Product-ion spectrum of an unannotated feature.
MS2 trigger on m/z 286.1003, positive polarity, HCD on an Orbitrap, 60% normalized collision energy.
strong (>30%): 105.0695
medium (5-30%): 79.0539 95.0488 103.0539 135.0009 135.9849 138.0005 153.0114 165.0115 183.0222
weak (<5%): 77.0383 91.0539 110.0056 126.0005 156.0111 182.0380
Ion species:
[M+H]+
Which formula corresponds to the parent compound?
C15H15N3OS
Proposed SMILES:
CC(NCc1nc(=O)c2sccc2[nH]1)c1ccccc1
